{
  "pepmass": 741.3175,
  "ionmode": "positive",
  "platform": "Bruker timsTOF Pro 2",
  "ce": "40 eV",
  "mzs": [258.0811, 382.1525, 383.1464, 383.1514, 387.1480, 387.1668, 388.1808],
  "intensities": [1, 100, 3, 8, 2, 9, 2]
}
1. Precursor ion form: [2M+Na]+
2. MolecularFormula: C19H22FN3O3
